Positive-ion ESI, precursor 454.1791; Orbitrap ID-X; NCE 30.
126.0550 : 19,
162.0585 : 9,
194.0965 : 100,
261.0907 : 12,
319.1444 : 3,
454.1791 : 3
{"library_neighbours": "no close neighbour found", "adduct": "[M+H]+", "formula": "C24H27N3O4S", "smiles": "O=C(NCCN1CCS(=O)(=O)CC1)C1CC(=O)N(c2ccc3c(c2)Cc2ccccc2-3)C1"}
